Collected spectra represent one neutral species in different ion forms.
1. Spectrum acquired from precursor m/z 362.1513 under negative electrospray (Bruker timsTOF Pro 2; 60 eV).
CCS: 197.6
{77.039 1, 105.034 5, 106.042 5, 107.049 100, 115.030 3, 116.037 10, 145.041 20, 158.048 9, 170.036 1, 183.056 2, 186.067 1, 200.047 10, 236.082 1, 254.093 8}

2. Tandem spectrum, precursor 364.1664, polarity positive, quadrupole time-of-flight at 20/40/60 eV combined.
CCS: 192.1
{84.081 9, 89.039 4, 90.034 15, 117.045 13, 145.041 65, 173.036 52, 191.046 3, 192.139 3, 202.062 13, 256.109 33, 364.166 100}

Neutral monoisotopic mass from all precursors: 363.1586 from 362.1513 as [M-H]-, 363.1591 from 364.1664 as [M+H]+.
- Determine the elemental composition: C21H21N3O3
- Formula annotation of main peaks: from the [M-H]- precursor, 254.093 C14H12N3O2-; 200.047 C10H6N3O2-; 145.041 C8H5N2O-; 107.049 C7H7O-; 105.034 C7H5O-
- SMILES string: Cc1ccc(OC2CCN(C(=O)c3n[nH]c4ccccc4c3=O)CC2)cc1
